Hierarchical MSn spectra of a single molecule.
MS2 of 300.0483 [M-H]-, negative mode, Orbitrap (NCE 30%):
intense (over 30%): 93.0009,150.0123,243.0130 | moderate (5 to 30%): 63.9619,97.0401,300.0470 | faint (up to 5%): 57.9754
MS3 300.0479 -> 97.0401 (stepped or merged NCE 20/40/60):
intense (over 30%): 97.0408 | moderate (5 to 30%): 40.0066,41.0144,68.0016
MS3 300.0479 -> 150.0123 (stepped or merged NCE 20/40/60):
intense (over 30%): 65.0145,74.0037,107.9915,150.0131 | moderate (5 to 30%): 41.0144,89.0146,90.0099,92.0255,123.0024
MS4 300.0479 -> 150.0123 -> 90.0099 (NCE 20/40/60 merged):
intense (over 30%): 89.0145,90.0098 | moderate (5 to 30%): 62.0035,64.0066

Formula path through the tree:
C11H14N3O3S2- -(C7H9NO2S2)-> C4H5N2O-
C11H14N3O3S2- -(C5H10O3S)-> C6H4N3S- -(C2H4S)-> C4N3-
FORMULA	C11H15N3O3S2
SMILES	CCc1nnc(-c2cc(NS(=O)(=O)CC)c(C)s2)o1
NAME	N-[5-(5-ETHYL-1,3,4-OXADIAZOL-2-YL)-2-METHYLTHIOPHEN-3-YL]ETHANE-1-SULFONAMIDE
